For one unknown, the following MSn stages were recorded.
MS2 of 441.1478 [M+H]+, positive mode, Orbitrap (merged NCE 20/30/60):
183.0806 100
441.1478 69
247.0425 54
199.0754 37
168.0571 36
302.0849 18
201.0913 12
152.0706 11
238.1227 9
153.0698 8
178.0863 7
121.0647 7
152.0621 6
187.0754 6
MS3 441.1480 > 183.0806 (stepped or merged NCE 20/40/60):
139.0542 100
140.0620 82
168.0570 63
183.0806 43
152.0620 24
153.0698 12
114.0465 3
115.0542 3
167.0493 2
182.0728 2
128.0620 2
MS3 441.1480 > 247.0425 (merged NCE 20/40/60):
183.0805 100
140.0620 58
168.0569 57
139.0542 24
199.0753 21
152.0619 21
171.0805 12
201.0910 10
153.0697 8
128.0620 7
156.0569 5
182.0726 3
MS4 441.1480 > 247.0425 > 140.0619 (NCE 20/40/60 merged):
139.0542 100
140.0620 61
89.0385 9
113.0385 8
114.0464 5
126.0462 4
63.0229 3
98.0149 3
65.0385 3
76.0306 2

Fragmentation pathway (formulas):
C23H25N2O5S+ -(C10H14N2O4S)-> C13H11O+
C23H25N2O5S+ -(C10H14N2O2)-> C13H11O3S+ -(C2H3O3S)-> C11H8+
Question: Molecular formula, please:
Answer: C23H24N2O5S
Question: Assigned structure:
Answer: c1(OC2CN(S(=O)(=O)c3ccc(-c4ccc(OC)cc4)cc3)C2)cc(C)n(C)c(=O)c1
